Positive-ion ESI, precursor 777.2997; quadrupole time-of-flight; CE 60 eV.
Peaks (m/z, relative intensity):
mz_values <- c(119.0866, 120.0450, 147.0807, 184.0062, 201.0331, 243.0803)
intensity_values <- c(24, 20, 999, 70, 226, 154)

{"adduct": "[2M+H]+", "formula": "C20H24N2O4S", "smiles": "CC(C)NS(=O)(=O)c1cccc(C(=O)NC2CCCc3c(O)cccc32)c1"}
